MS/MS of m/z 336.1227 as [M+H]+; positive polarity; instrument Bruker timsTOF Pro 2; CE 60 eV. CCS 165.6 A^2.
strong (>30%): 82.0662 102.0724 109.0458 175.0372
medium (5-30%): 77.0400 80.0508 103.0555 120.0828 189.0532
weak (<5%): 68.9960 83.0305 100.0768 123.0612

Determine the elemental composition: C15H17F4NO3. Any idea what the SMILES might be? O=C(CCc1ccc(OC(F)(F)F)cc1)N1CC(F)CC1CO.
